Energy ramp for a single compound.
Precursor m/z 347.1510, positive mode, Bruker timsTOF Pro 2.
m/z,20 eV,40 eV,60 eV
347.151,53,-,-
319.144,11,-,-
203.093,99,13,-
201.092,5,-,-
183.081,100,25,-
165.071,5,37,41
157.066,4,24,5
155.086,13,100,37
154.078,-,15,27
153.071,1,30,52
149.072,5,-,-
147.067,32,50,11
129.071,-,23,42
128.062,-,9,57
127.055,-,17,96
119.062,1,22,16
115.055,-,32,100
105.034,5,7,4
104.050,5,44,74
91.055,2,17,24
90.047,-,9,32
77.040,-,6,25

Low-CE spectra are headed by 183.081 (C13H11O+); high-CE spectra are headed by 115.055 (C9H7+).
adduct: [M+H]+
fragments: 203.093 C10H11N4O+, 183.081 C13H11O+, 165.071 C13H9+, 157.066 C11H9O+, 155.086 C12H11+, 154.078 C12H10+, 153.071 C12H9+, 147.067 C7H7N4+
formula: C20H18N4O2
smiles: O(CC(O)Cn1nnc(-c2ccccc2)n1)c1cccc2ccccc12
name: 1-(naphthalen-1-yloxy)-3-(5-phenyl-2H-1,2,3,4-tetrazol-2-yl)propan-2-ol
